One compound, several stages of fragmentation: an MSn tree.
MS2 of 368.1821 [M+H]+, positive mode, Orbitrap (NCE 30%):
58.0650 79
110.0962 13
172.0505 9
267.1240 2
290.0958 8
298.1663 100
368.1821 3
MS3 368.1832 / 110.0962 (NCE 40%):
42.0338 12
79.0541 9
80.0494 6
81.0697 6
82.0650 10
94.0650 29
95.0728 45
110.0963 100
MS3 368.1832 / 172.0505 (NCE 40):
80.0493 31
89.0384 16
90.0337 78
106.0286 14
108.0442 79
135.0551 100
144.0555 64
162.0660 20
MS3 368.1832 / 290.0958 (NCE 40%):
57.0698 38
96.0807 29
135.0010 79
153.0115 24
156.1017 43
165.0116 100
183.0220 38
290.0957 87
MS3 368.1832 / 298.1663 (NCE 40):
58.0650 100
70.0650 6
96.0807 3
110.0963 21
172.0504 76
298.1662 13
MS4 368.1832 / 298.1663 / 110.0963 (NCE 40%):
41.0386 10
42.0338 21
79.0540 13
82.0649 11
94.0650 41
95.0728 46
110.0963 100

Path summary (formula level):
C18H22N7O2+, minus C11H10N6O2 gives C7H12N+
C18H22N7O2+, minus C9H16N4O gives C9H6N3O+
C18H22N7O2+, minus C2H2N2O gives C16H20N5O+, minus C9H8N4O gives C7H12N+
Which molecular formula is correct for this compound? C18H21N7O2
Propose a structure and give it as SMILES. O=C(NCC1CCCN(Cc2ncon2)C1)c1cccc(-n2cncn2)c1
